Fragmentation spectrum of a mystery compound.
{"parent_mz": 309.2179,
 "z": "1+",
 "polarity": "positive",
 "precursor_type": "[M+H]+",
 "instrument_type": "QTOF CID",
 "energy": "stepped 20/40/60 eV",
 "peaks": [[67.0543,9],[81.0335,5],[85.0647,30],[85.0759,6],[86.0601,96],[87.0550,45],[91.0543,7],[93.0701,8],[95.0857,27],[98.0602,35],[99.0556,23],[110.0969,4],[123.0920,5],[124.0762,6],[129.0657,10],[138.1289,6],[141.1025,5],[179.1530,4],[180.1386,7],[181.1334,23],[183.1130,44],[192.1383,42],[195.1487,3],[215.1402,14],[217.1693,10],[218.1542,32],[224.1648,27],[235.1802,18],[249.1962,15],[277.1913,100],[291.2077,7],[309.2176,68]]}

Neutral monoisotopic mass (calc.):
308.2100
MS2 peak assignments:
277.1913 C16H25N2O2+, 218.1542 C14H20NO+, 192.1383 C12H18NO+, 183.1130 C9H15N2O2+, 98.0602 C5H8NO+, 95.0857 C7H11+, 86.0601 C4H8NO+, 85.0647 C5H9O+
What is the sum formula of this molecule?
C17H28N2O3
Functional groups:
amide; methoxy; piperazine
What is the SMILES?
N1(C(C)=O)CCN(C(=O)C(OC)C2CC2)CC12CCCCC2
Title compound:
1-{1-acetyl-1,4-diazaspiro[5.5]undecan-4-yl}-2-cyclopropyl-2-methoxyethan-1-one
